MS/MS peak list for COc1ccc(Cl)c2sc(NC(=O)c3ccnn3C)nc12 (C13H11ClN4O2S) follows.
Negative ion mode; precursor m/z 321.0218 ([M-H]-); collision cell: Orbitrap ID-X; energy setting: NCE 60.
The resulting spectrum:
41.9980/118 (CNO-); 57.9751/293; 65.0139/155 (C3HN2-); 94.0166/158;
120.0197/83; 154.9593/90 (C6H2ClNS-); 171.9621/157; 182.9541/294;
183.9620/224 (C7H3ClNOS-); 196.9572/377 (C7H2ClN2OS-); 197.9650/424 (C7H3ClN2OS-); 198.9493/83;
198.9730/178 (C7H4ClN2OS-); 210.9729/312 (C8H4ClN2OS-); 211.9808/121; 222.9729/79 (C9H4ClN2OS-);
224.9521/999 (C8H2ClN2O2S-); 261.9836/148 (C11H5ClN3OS-); 304.9896/945 (C12H6ClN4O2S-); 305.9974/670 (C12H7ClN4O2S-)
